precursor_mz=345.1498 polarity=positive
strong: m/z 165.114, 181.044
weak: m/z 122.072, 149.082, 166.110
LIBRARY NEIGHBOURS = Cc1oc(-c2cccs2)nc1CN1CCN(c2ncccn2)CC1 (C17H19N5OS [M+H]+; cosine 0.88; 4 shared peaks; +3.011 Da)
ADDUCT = [M+H]+
CANDIDATE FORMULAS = C16H20N6OS (+1.7 ppm), C15H22ClFN4O2 (+2.9 ppm), C13H26F2N2O2S2 (+6.2 ppm), C18H29ClS2 (+7.6 ppm); 67 CHNOPSFCl formulas within 10 ppm
FORMULA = C16H20N6OS
FRAGMENTS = 181.044 C8H9N2OS+, 165.114 C8H13N4+, 122.072 C6H8N3+
SMILES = O=C(Nc1nc(C2CCC2)cs1)N1CCN(c2ncccn2)CC1
INSTRUMENT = Bruker timsTOF Pro 2
COLLISION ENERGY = 20 eV
CCS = 273.5
